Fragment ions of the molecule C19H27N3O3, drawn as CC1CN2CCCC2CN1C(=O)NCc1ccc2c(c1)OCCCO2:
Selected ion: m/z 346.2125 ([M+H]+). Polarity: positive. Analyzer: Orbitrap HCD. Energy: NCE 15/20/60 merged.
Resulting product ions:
84.081 62 C5H10N+
124.112 210 C8H14N+
135.044 30 C8H7O2+
139.123 44 C8H15N2+
141.138 999 C8H17N2+
163.075 30 C10H11O2+
